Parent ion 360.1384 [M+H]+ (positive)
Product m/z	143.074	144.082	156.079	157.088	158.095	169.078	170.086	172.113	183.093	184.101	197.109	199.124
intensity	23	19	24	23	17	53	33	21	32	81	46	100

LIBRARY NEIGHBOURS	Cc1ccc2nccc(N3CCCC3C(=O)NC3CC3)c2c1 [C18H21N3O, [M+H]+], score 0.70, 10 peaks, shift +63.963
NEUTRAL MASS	359.1304
CANDIDATE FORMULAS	C14H24ClF2NO5 (0.0 ppm), C18H21N3O3S (+2.1 ppm), C16H23F2N3S2 (+2.7 ppm), C17H23ClFNO4 (+3.2 ppm), C18H18FN3O4 (+8.3 ppm); 79 CHNOPSFCl formulas within 10 ppm
FORMULA	C18H21N3O3S
FRAGMENTS	199.124 C13H15N2+; 197.109 C13H13N2+; 183.093 C12H11N2+; 169.078 C11H9N2+
RDBE	10
GROUPS	sulfone; benzene ring; imidazole
NAME	3-({[1-(2,6-diethylphenyl)-1H-imidazol-2-yl]sulfonyl}methyl)-5-methyl-1,2-oxazole
SMILES	C(C)c1cccc(CC)c1-n1ccnc1S(=O)(=O)Cc1cc(C)on1
INSTRUMENT	Bruker timsTOF Pro 2
COLLISION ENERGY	60 eV
CCS	179.3
